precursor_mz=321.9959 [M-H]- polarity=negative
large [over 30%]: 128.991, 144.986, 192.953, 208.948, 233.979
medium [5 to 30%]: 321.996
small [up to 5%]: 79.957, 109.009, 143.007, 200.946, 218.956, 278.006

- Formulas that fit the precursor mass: C11H11ClFNO5S (+0.4 ppm), C9H10FN3O5S2 (-4.4 ppm), C9H11Cl2N5O2S (+6.6 ppm); 82 CHNOPSFCl formulas within 10 ppm
- What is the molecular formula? C11H11ClFNO5S
- Assign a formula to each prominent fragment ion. 233.979 C8H6ClFNO2S-, 192.953 C6H3ClFO2S-, 128.991 C6H3ClF-
- Rings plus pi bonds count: 6
- Write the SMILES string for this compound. O=C(O)C1COCCN1S(=O)(=O)c1ccc(F)c(Cl)c1
- MS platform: Bruker timsTOF Pro 2
- CE: stepped 20/40/60 eV
- CCS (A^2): 163.6
